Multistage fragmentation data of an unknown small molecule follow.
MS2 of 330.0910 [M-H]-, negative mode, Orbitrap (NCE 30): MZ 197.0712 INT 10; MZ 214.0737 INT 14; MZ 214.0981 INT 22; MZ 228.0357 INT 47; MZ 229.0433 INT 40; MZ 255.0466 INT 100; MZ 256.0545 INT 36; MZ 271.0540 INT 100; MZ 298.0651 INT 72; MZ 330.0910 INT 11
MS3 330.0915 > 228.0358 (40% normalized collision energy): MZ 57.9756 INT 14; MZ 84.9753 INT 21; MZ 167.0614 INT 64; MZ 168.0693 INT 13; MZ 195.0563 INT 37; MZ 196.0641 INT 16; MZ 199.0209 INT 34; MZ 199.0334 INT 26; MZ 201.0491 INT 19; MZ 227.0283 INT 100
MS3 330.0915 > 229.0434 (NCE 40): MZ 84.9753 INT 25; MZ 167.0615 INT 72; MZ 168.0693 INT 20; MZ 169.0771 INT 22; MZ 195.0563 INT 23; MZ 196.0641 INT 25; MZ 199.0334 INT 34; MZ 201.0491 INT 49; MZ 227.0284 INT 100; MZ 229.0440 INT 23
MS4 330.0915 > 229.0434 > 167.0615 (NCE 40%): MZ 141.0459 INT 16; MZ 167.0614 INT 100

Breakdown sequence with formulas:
C16H16N3O3S- -(C4H8NO2)-> C12H8N2OS-
C16H16N3O3S- -(C4H7NO2)-> C12H9N2OS- -(CH2OS)-> C11H7N2-
Question: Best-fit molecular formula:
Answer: C16H17N3O3S
Question: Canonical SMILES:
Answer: COc1cccc2c1N(C(=O)c1csc(NC(C)=O)n1)CCC2
